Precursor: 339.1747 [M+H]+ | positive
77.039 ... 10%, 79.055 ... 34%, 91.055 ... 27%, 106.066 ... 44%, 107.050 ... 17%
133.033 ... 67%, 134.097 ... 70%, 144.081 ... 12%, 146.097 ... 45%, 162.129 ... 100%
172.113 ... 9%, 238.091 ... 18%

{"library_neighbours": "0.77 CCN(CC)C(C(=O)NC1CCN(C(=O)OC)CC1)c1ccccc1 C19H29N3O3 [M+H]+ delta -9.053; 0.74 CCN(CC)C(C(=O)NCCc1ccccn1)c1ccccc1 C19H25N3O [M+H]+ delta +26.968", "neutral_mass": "338.1664", "formula": "C17H26N2O3S", "precursor_ion": "C17H27N2O3S+", "diagnostic_ions": "91.055 = benzyl/tropylium, 77.039 = phenyl", "name": "2-(diethylamino)-N-[(1,1-dioxo-1lambda6-thiolan-3-yl)methyl]-2-phenylacetamide", "smiles": "O=S1(=O)CCC(CNC(=O)C(c2ccccc2)N(CC)CC)C1", "instrument": "Bruker timsTOF Pro 2", "collision_energy": "60 eV"}
